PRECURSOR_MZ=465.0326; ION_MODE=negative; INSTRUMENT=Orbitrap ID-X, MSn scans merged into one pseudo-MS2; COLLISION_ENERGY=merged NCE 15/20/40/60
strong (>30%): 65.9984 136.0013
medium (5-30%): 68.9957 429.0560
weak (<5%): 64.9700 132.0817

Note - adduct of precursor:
[M+Cl]-
Formula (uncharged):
C18H17F3N2O3S2
Propose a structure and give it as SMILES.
Cc1sc(-c2cc(C(F)(F)F)on2)cc1S(=O)(=O)NCC(C)c1ccccc1
Compound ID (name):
2-methyl-N-(2-phenylpropyl)-5-[5-(trifluoromethyl)-1,2-oxazol-3-yl]thiophene-3-sulfonamide
